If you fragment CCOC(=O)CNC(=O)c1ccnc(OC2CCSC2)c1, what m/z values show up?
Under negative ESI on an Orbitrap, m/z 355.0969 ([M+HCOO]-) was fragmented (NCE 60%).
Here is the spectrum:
tall: 44.998	132.032	133.040	177.029	219.059
medium: 94.029	98.995	263.049
